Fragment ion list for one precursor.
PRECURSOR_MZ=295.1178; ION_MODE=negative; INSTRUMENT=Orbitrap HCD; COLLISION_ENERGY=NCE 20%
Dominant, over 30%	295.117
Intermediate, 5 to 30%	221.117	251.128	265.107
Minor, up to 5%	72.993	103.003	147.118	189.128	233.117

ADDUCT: [M-H]-
FORMULA: C15H20O6
SMILES: CC1(C)CC2C=C(C(=O)O)C3COC(=O)C(O)(CO)C23C1
